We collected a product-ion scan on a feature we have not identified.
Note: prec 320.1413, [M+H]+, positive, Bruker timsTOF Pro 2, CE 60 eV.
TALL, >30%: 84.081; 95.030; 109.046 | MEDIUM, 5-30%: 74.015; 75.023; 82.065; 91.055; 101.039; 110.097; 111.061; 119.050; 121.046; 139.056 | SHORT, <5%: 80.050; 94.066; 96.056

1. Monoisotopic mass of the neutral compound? 319.1332
2. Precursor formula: C16H19FN3O3+
3. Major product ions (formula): 139.056 C8H8FO+, 111.061 C7H8F+, 109.046 C7H6F+, 101.039 C8H5+, 95.030 C6H4F+, 84.081 C5H10N+, 82.065 C5H8N+, 75.023 C6H3+
4. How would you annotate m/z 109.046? C7H6F+
5. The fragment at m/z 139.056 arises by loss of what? C8H11N3O2
6. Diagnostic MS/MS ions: 109.046 = fluorobenzyl, 84.081 = tetrahydropyridinium (piperidine type)
7. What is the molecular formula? C16H18FN3O3
8. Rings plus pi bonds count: 9
9. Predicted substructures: amide, benzene ring, piperidine, aryl fluoride
10. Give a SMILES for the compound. CC(Oc1cccc(F)c1)C(=O)N1CCCCC1c1ncon1
11. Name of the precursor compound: 2-(3-fluorophenoxy)-1-[2-(1,2,4-oxadiazol-3-yl)piperidin-1-yl]propan-1-one
